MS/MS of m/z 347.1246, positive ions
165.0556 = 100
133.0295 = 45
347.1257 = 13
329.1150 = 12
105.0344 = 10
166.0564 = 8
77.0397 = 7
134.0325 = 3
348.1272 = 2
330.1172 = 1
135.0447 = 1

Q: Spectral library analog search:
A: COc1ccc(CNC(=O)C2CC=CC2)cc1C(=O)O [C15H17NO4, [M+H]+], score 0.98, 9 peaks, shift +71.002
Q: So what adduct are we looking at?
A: [M+H]+
Q: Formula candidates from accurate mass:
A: C17H18N2O6 (+2.4 ppm), C12H19ClF4N4O (-3.0 ppm), C12H24F2N2O3S2 (-6.7 ppm), C9H21Cl2FN8O (-7.6 ppm); 87 CHNOPSFCl formulas within 10 ppm
Q: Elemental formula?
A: C17H18N2O6
Q: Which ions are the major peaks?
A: 329.1150 C17H17N2O5+; 165.0556 C9H9O3+; 133.0295 C8H5O2+; 105.0344 C7H5O+; 77.0397 C6H5+
Q: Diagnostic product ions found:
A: 105.0344 = benzoyl; 77.0397 = phenyl
Q: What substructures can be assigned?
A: carboxylic acid; amide; methoxy; benzene ring
Q: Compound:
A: 2-methoxy-5-({[5-(oxolan-2-yl)-1,3-oxazol-4-yl]formamido}methyl)benzoic acid
Q: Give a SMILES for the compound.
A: COc1ccc(CNC(=O)c2ncoc2C2CCCO2)cc1C(=O)O
Q: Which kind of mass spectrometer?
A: Bruker timsTOF Pro 2
Q: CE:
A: stepped 20/40/60 eV
Q: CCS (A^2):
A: 177.9
